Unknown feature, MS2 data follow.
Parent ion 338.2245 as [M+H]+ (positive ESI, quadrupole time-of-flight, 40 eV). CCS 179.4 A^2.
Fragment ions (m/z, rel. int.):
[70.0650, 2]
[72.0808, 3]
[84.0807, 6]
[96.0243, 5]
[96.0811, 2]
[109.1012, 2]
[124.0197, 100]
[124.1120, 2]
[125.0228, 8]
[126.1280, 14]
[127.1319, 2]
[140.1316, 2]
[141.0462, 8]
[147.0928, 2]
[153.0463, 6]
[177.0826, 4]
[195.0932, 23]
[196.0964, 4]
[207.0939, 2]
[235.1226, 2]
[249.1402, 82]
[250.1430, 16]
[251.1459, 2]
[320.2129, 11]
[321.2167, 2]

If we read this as [M+H]+, the neutral should be 338.2245 - 1.0073 = 337.2172 Da.
19 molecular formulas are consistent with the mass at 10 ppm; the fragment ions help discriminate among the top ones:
C19H32NO2P +0.5 ppm, 55%
C18H28FN3O2 +2.0 ppm, 92%
C13H29ClFN7 +4.5 ppm, 69%
C21H27N3O +5.4 ppm, 87%
Note: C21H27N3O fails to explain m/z 96.0243, but C18H28FN3O2 accounts for it as C5H3FN+.
Top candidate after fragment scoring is C18H28FN3O2 at +2.0 ppm with RDBE 6.
Product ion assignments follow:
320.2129 C18H27FN3O+, loss of water (H2O)
249.1402 C14H18FN2O+, loss of C4H11NO
195.0932 C10H12FN2O+, loss of C8H17NO
126.1280 C8H16N+, loss of C10H13FN2O2
124.0197 C6H3FNO+, loss of C12H26N2O
Formula C18H28FN3O2 - structure CCC1CN(C(=O)c2ccncc2F)C(CC)CN1CC(C)(C)O.
